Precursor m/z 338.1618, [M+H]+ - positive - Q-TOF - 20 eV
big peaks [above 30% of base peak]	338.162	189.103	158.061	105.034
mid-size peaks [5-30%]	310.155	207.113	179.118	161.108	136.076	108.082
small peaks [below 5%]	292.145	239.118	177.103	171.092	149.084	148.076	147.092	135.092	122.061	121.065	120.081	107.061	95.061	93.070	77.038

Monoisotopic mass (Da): 337.1539
MS2 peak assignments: 136.076 C8H10NO+, 108.082 C7H10N+, 105.034 C7H5O+
What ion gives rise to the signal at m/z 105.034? C7H5O+
Going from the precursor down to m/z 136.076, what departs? C10H10N4O
What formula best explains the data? C18H19N5O2
What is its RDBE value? 12
Contained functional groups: amide, benzene ring
Structure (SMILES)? O=C(NCc1cn(Cc2noc3c2CCCC3)nn1)c1ccccc1
